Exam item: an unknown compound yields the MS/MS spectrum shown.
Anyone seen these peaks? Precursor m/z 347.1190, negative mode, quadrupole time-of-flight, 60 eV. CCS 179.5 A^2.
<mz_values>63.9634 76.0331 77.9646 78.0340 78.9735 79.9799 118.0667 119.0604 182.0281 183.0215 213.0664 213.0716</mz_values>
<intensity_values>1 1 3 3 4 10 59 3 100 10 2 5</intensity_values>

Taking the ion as [M-H]-, the neutral mass is 347.1190 + 1.0073 = 348.1263 Da.
Candidate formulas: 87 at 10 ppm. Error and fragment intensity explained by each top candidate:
C13H21FN4O4S -1.4 ppm, 100%
C16H20N4O3S +1.9 ppm, 100%
C14H25N2O4PS -2.8 ppm, 99%
C15H25ClN2O3S -3.3 ppm, 99%
Tied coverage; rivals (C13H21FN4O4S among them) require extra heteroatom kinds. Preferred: C16H20N4O3S, +1.9 ppm, RDBE 9.
Diagnostic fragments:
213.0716 C9H13N2O2S-, loss of C7H6N2O
182.0281 C8H8NO2S-, loss of C8H11N3O
79.9799 H2NO2S-, loss of C16H17N3O
78.9735 HNO2S-, loss of C16H18N3O
78.0340 C5H4N-, loss of C11H15N3O3S
Everything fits n1cccc(CNC(=O)N(C)C(C)c2ccc(S(N)(=O)=O)cc2)c1, a C16H20N4O3S molecule.
